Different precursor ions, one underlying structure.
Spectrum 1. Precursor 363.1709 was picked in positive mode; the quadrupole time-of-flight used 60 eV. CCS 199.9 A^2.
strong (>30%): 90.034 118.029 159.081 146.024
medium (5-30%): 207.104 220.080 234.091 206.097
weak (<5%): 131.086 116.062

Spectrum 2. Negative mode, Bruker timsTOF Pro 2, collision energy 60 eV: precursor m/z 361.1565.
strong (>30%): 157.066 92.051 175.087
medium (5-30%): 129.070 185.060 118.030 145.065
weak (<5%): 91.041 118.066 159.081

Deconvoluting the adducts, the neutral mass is 362.1636 from 363.1709 as [M+H]+; 362.1638 from 361.1565 as [M-H]-.
FORMULA	C22H22N2O3
FRAGMENTS	from the [M-H]- precursor, 185.060 C12H9O2-; 175.087 C10H11N2O-; 157.066 C11H9O-; 129.070 C10H9-; 92.051 C6H6N-
SMILES	C(=O)(NC1CC1)c1cccc(NC(=O)Cc2coc3c(C)c(C)ccc23)c1
